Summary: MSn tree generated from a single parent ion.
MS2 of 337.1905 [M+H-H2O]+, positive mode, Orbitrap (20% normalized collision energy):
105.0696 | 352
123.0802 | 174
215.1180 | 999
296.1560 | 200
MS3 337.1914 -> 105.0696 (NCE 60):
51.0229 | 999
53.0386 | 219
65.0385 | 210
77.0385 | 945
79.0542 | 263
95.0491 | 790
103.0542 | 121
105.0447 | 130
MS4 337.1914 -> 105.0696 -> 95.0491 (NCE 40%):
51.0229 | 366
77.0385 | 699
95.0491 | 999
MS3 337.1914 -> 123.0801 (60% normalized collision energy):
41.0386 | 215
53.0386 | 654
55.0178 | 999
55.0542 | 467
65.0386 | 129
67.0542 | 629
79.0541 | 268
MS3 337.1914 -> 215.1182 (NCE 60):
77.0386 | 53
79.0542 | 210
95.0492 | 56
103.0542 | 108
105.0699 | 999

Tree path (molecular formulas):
C21H25N2O2+ -(C13H16N2O2)-> C8H9+
C21H25N2O2+ -(C13H14N2O)-> C8H11O+
C21H25N2O2+ -(C8H10O)-> C13H15N2O+
Q: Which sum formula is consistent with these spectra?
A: C21H26N2O3
Q: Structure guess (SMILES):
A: c1ccc(NC(=O)CC2(O)CCCCC2)c(=O)n1Cc1ccc(C)cc1
